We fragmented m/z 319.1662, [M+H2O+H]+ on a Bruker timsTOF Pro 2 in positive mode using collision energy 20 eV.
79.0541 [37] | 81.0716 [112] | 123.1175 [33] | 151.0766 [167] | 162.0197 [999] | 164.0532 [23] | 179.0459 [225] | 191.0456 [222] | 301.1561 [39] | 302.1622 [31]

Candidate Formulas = C8H22FN6O3P (+2.8 ppm), C16H25ClO3 (-2.9 ppm), C17H20N2O3 (+3.2 ppm), C12H26F2N2S2 (-7.3 ppm); 32 CHNOPSFCl formulas within 10 ppm
Formula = C17H20N2O3
Neutral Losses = H2O (water) to 301.1561
Rdbe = 9
Smiles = CC1CCN(C(=O)c2ncoc2-c2ccco2)CC12CCC2
